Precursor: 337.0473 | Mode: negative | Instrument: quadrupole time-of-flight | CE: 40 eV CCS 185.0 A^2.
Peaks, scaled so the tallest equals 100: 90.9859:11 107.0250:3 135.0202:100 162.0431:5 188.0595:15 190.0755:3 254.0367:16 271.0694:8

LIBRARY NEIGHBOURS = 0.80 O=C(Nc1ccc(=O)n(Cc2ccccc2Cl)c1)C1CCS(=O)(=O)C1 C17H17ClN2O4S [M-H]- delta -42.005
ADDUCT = [M-H]-
FORMULA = C12H13F3N2O4S
FRAGMENTS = 271.0694 C12H10F3N2O2-; 254.0367 C10H10N2O4S-; 188.0595 C10H8N2O2-; 162.0431 C8H6N2O2-; 135.0202 C6H3N2O2-; 90.9859 C2H3O2S-
RDBE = 6
SMILES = C(F)(F)(F)COc1ccc(NC(=O)C2CCS(=O)(=O)C2)cn1
